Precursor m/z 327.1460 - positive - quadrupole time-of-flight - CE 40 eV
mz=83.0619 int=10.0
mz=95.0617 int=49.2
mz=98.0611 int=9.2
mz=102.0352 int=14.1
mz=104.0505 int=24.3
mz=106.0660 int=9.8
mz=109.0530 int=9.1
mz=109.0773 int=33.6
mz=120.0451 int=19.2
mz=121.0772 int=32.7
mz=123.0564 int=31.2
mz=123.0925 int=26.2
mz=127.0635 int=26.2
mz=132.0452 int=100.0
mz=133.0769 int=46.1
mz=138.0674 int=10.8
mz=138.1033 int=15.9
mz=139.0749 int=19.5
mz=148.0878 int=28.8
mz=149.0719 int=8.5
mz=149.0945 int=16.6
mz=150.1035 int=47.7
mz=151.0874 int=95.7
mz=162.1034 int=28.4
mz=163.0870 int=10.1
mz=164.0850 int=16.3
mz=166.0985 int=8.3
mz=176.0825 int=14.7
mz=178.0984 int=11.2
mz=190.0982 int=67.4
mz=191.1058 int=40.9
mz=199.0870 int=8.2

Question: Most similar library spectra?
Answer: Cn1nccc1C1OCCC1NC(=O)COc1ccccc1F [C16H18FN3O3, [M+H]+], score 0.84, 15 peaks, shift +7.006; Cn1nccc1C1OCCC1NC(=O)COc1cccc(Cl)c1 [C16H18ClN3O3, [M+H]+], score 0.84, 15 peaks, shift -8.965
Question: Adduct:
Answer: [M+H]+
Question: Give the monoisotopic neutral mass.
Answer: 326.1379
Question: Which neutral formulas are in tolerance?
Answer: C17H18N4O3 (+2.6 ppm), C12H19ClN8O (+5.2 ppm), C10H23FN6OS2 (+8.7 ppm), C11H23ClN4O5 (+9.3 ppm), C14H19F5N2O (-9.3 ppm); 45 CHNOPSFCl formulas within 10 ppm
Question: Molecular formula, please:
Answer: C17H18N4O3
Question: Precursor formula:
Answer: C17H19N4O3+
Question: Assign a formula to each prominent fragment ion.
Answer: 190.0982 C10H12N3O+, 151.0874 C8H11N2O+, 150.1035 C8H12N3+, 133.0769 C8H9N2+, 132.0452 C8H6NO+, 121.0772 C7H9N2+, 109.0773 C6H9N2+, 95.0617 C5H7N2+
Question: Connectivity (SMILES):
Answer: Cn1nccc1C1OCCC1NC(=O)COc1ccccc1C#N
